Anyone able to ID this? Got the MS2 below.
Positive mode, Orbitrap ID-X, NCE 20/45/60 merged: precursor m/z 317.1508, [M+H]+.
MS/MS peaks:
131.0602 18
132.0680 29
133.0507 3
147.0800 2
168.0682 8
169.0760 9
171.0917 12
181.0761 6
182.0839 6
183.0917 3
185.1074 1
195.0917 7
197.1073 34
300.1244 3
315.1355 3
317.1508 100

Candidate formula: C18H16N6. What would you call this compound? 2-[4-(1,8-naphthyridin-2-yl)piperidin-1-yl]pyrimidine-4-carbonitrile. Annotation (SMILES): N#Cc1ccnc(N2CCC(c3ccc4cccnc4n3)CC2)n1.
